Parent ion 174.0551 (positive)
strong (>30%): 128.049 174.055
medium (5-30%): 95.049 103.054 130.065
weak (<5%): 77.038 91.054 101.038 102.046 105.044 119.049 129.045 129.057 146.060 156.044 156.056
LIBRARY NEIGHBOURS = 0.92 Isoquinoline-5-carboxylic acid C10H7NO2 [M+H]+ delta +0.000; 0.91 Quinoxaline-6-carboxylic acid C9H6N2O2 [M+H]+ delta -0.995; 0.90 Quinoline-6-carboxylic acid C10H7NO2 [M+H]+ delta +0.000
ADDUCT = [M+H]+
NEUTRAL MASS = 173.0477
FORMULA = C10H7NO2
NAME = Isoquinoline-8-carboxylic acid
SMILES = O=C(O)c1cccc2ccncc12
INSTRUMENT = Orbitrap ID-X
COLLISION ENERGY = NCE 20/60 merged
